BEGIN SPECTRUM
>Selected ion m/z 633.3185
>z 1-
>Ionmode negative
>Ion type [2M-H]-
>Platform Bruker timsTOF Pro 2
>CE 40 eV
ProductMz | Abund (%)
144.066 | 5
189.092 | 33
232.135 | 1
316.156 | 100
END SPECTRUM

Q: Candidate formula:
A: C18H23NO4
Q: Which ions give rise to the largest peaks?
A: 316.156 C18H22NO4-; 189.092 C12H13O2-; 144.066 C6H10NO3-
Q: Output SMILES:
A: O=C(O)CC1CN(C(=O)CC2CCc3ccccc3C2)CCO1
